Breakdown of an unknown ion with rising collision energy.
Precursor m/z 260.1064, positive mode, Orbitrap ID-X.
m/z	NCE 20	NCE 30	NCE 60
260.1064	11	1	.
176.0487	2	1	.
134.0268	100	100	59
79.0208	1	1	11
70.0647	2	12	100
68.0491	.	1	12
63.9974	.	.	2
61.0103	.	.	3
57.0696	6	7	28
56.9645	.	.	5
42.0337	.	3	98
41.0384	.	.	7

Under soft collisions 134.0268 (C4H8NO2S+) leads; under hard collisions 70.0647 (C4H8N+) leads.
ADDUCT: [M+H]+
FRAGMENTS: 134.0268 C4H8NO2S+, 79.0208 C2H7OS+, 70.0647 C4H8N+, 68.0491 C4H6N+, 57.0696 C4H9+, 42.0337 C2H4N+
FORMULA: C10H17N3O3S
SMILES: CC(C)(C)c1nc(CN2CCCS2(=O)=O)no1
